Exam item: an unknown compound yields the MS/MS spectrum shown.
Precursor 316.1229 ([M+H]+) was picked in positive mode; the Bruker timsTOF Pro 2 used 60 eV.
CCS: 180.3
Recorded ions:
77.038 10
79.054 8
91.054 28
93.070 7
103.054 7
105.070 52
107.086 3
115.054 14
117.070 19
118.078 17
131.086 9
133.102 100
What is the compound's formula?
C15H17N5OS
Best-matching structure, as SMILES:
Cc1cc(C)c(CSc2nnc(Cn3cncn3)o2)c(C)c1
